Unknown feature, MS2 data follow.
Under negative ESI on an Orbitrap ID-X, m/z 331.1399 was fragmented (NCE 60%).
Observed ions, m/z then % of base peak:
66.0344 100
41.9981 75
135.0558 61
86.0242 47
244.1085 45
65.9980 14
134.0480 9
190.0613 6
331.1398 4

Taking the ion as [M-H]-, the neutral mass is 331.1399 + 1.0073 = 332.1472 Da.
5 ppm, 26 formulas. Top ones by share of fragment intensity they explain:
C10H21N8O3P -0.7 ppm, 100%
C11H21ClN8O2 -1.3 ppm, 98%
C16H20N4O4 -3.8 ppm, 100%
C12H16N10O2 +4.2 ppm, 87%
Fragment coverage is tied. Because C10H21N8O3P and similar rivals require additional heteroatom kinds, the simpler C16H20N4O4 is chosen (-3.8 ppm; RDBE 9).
Main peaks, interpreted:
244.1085 C13H14N3O2-, loss of C3H5NO2
190.0613 C9H8N3O2-, loss of C7H11NO2
135.0558 C7H7N2O-, loss of C9H12N2O3
134.0480 C7H6N2O-, loss of C9H13N2O3
86.0242 C3H4NO2-, loss of C13H15N3O2
66.0344 C4H4N-, loss of C12H15N3O4
65.9980 C3NO-, loss of C13H19N3O3
41.9981 CNO-, loss of C15H19N3O3; cyanate
Bond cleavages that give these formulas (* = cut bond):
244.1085 *C1CCN(C(=O)c2cc(=O)[nH]c(C3CC3)n2)CC1
135.0558 *c1cc(=O)[nH]c(C2CC2)n1
134.0480 *c1cc(=O)[nH]c(C2CC2)n1
86.0242 *N1CCOC1=O
The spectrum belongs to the C16H20N4O4 compound O=C(c1cc(=O)[nH]c(C2CC2)n1)N1CCC(N2CCOC2=O)CC1.
